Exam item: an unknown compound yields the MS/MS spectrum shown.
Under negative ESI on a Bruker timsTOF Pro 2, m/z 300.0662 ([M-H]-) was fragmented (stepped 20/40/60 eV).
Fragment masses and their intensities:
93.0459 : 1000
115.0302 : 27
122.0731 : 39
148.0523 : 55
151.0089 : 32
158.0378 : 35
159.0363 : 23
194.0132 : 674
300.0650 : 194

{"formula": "C14H12ClN5O", "smiles": "O=C(c1cnn2cccc(Cl)c12)N1CCc2nc[nH]c2C1"}
